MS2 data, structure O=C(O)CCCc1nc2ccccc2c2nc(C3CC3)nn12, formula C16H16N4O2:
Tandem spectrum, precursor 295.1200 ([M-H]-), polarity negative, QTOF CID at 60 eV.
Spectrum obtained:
  142.041   100
  156.057   29
  154.054   8
  183.070   7 C10H7N4-
  180.069   5
  102.035   5
  117.045   4
  182.059   4
  115.030   4
  181.052   3 C10H5N4-
  223.097   3
  199.101   2 C11H11N4-
  116.038   2
  167.060   2
